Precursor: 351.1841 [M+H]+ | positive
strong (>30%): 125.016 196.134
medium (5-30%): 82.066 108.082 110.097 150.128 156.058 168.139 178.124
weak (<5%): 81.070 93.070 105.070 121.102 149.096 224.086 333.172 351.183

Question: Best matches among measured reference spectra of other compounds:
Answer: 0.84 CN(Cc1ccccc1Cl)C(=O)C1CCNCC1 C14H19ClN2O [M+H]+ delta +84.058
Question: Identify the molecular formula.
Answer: C19H27ClN2O2
Question: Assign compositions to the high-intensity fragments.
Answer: 196.134 C11H18NO2+, 156.058 C8H11ClN+, 125.016 C7H6Cl+
Question: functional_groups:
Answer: amide; secondary amine; benzene ring; piperidine; aryl chloride
Question: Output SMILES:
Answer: CN(Cc1ccccc1Cl)C(=O)C1CCOC1CC1CCNCC1
Question: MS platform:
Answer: Bruker timsTOF Pro 2
Question: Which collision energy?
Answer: 40 eV
Question: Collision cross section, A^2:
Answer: 179.1
